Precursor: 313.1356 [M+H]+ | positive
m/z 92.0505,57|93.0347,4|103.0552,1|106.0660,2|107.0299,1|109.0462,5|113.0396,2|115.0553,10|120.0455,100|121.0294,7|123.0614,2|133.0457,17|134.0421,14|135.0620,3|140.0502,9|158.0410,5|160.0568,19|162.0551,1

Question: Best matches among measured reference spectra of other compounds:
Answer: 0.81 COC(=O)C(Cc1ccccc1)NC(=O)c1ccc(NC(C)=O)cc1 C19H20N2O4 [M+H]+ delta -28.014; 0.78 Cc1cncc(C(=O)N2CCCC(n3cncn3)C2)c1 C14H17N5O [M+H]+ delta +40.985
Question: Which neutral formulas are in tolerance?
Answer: C15H18F2N2O3 (-0.7 ppm), C20H21ClO (+0.7 ppm), C18H17FN2O2 (+2.9 ppm), C11H25N2O4PS (+3.4 ppm), C9H21ClN6O4 (-9.5 ppm); 41 CHNOPSFCl formulas within 10 ppm
Question: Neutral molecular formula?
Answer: C18H17FN2O2
Question: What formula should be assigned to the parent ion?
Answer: C18H18FN2O2+
Question: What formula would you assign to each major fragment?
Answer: 160.0568 C10H7FN+, 158.0410 C10H5FN+, 134.0421 C8H5FN+, 133.0457 C9H6F+, 109.0462 C7H6F+
Question: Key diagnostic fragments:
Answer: 109.0462 = fluorobenzyl
Question: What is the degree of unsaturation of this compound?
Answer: 11
Question: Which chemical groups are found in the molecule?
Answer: amide, benzene ring, aryl fluoride
Question: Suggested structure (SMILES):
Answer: CC(=O)Nc1ccc(C(=O)N2CCc3cccc(F)c3C2)cc1
Question: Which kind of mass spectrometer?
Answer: Bruker timsTOF Pro 2
Question: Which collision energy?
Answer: 60 eV
